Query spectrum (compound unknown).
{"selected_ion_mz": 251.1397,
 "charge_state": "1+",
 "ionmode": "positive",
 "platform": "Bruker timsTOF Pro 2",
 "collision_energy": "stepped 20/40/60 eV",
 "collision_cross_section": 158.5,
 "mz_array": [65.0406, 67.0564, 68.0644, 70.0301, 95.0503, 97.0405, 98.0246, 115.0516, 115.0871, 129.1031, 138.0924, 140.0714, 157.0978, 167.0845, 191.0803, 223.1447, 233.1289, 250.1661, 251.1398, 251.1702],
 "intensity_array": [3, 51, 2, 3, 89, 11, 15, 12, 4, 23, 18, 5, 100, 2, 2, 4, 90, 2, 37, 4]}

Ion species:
[M+H]+
What's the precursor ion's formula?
C13H19N2O3+
Note: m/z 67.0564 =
C5H7+
Losses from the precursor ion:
H2O (water) to 233.1289
MolecularFormula:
C13H18N2O3
Groups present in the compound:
amide; imide
Structure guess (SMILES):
C1C(=O)N(C(C)C)C(=O)C1NC(=O)C1CC=CC1
